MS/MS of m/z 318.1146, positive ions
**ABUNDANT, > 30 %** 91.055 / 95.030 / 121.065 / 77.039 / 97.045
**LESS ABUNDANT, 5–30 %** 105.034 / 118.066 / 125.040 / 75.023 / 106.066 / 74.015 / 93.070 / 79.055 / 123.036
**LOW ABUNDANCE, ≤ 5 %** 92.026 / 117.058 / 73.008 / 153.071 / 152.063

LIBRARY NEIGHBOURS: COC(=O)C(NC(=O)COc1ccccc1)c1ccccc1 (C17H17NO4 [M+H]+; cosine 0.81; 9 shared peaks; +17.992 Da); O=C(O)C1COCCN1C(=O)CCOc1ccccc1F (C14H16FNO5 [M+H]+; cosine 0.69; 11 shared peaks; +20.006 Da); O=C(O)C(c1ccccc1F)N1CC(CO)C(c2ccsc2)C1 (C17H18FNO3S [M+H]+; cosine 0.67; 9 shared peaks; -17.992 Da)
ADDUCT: [M+H]+
CANDIDATE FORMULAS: C17H16FNO4 (+3.1 ppm), C12H25ClFNOS2 (+7.3 ppm), C10H21F2N3O2S2 (+9.5 ppm); 51 CHNOPSFCl formulas within 10 ppm
FORMULA: C17H16FNO4
GROUPS: ester; amide; methoxy; benzene ring; aryl fluoride
SMILES: c1cccc(C(NC(=O)COc2ccccc2F)C(=O)OC)c1
INSTRUMENT: Bruker timsTOF Pro 2
COLLISION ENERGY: 60 eV
CCS: 169.4
